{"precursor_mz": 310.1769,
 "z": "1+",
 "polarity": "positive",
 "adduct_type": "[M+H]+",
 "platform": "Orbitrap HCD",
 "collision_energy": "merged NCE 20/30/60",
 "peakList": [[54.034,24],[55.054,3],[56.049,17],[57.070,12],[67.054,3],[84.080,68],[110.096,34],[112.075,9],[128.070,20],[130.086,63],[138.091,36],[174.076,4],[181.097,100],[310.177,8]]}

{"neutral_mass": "309.1689", "precursor_ion": "C15H24N3O4+", "fragments": "181.097 C9H13N2O2+; 138.091 C8H12NO+; 130.086 C6H12NO2+; 110.096 C7H12N+; 84.080 C5H10N+", "diagnostic_ions": "84.080 = tetrahydropyridinium (piperidine type), 57.070 = butyl cation", "formula": "C15H23N3O4", "rdbe": "6", "groups": "carboxylic acid, urea, piperidine", "smiles": "CC(C)(C)c1coc(CNC(=O)N2CCCC(C(=O)O)C2)n1"}
